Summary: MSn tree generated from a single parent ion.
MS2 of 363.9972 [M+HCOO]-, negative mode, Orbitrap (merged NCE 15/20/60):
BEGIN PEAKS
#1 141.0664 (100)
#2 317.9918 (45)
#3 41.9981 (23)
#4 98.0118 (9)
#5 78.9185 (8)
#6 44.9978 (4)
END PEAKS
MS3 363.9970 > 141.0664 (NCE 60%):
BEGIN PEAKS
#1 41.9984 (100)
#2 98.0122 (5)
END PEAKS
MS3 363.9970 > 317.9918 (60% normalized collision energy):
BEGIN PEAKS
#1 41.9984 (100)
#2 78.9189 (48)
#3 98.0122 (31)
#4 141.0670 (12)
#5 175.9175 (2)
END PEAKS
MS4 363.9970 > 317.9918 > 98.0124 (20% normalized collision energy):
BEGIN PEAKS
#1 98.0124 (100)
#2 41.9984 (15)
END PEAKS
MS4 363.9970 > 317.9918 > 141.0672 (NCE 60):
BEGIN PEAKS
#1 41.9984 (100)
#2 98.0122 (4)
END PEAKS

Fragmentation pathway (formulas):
C11H15BrN3O4S- -(C5H6BrNO2S)-> C6H9N2O2-
C11H15BrN3O4S- -(CH2O2)-> C10H13BrN3O2S- -(C7H11BrNS)-> C3H2N2O2-
C11H15BrN3O4S- -(CH2O2)-> C10H13BrN3O2S- -(C4H4BrNS)-> C6H9N2O2-
Top-ranked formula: C10H14BrN3O2S
In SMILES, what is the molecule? O=C(N)C(NC(=O)Nc1cscc1Br)C(C)C
